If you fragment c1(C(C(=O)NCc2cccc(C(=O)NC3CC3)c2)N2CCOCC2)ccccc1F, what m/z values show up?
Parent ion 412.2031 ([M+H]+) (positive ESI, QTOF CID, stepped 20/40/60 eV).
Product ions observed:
S [> 30 %]: 194.099 412.204
M [5–30 %]: 123.061 103.055
W [≤ 5 %]: 109.046 150.072 268.078 297.141 174.092
